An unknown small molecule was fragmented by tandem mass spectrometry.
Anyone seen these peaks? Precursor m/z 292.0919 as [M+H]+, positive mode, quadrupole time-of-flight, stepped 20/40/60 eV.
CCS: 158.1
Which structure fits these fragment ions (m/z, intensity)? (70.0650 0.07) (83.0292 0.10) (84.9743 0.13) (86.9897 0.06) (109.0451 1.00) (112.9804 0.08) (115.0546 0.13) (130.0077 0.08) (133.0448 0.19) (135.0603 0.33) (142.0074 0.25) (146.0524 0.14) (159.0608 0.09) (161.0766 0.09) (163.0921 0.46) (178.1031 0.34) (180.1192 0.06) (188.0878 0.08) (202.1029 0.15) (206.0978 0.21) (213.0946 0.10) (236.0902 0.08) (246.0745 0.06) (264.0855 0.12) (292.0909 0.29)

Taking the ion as [M+H]+, the neutral mass is 292.0919 - 1.0073 = 291.0846 Da.
Of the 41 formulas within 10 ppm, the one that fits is C14H14FN3OS (+1.6 ppm, RDBE 9).
Explaining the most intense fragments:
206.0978 C12H13FNO+, loss of C2H2N2S
178.1031 C11H13FN+, loss of C3H2N2OS
163.0921 C11H12F+, loss of C3H3N3OS
146.0524 C10H7F+, loss of C4H8N3OS
142.0074 C4H4N3OS+, loss of C10H11F
135.0603 C9H8F+, loss of C5H7N3OS
133.0448 C9H6F+, loss of C5H9N3OS
115.0546 C9H7+, loss of C5H8FN3OS
109.0451 C7H6F+, loss of C7H9N3OS; fluorobenzyl
Annotated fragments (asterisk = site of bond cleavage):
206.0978 *C(=O)N1CCCC1Cc1cccc(F)c1
178.1031 *N1CCCC1Cc1cccc(F)c1
163.0921 *CCCC(*)Cc1cccc(F)c1
142.0074 *CN(*)C(=O)c1csnn1
On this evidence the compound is 4-{2-[(3-fluorophenyl)methyl]pyrrolidine-1-carbonyl}-1,2,3-thiadiazole (C14H14FN3OS), SMILES O=C(c1csnn1)N1CCCC1Cc1cccc(F)c1.
